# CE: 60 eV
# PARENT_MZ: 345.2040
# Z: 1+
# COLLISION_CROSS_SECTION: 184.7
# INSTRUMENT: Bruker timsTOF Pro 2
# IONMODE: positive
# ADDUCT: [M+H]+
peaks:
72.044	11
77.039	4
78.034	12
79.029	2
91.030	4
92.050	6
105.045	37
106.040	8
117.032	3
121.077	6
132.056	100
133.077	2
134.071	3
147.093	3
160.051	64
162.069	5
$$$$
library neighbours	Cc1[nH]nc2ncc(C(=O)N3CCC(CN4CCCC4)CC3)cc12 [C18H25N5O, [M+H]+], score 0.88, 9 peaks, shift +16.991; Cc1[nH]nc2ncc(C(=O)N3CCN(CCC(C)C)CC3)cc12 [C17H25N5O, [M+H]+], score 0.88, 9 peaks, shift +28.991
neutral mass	344.1961
candidate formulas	C17H24N6O2 (+1.9 ppm), C17H32N2OS2 (+3.2 ppm), C16H31F3O2S (-8.6 ppm), C12H22F2N10 (-8.6 ppm), C22H24N4 (-9.8 ppm); 39 CHNOPSFCl formulas within 10 ppm
formula	C17H24N6O2
fragments	160.051 C8H6N3O+, 132.056 C7H6N3+, 78.034 C5H4N+
smiles	Cc1[nH]nc2ncc(C(=O)N3CCN(C(=O)N(C)C)CC3(C)C)cc12
